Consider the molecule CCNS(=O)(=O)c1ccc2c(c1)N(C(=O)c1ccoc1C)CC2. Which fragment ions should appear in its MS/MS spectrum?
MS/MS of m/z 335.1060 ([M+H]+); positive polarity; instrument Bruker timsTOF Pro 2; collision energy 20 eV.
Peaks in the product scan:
Peak: 226.087 / 100; Peak: 335.106 / 49; Peak: 198.092 / 35; Peak: 109.029 / 8; Peak: 290.049 / 7; Peak: 208.077 / 3; Peak: 244.097 / 3
Ion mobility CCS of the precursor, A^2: 175.8
